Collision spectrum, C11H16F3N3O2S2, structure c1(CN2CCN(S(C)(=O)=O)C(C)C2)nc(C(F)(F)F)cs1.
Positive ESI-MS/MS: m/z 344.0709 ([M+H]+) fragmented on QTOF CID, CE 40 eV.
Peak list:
above 30% of base peak: 191.0853 | 5-30%: 111.0921	112.0996 | below 5%: 84.0812	97.0764	113.1075
